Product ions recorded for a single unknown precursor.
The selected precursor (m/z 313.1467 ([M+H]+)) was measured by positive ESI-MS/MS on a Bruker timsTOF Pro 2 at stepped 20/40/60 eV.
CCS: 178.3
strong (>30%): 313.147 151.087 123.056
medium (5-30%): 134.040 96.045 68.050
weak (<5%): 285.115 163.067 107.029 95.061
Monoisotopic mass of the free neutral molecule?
312.1386
Precursor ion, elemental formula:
C17H18FN4O+
For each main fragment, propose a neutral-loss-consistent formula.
151.087 C8H11N2O+; 134.040 C8H5FN+; 123.056 C6H7N2O+
Assignment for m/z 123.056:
C6H7N2O+
The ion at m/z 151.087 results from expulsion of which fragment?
C9H7FN2
Which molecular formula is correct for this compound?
C17H17FN4O
Total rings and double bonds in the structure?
11
What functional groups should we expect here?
tertiary amine; nitrile; benzene ring; pyrimidine; aryl fluoride
Structure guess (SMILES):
CCOc1ncnc2c1CN(Cc1cc(C#N)ccc1F)CC2
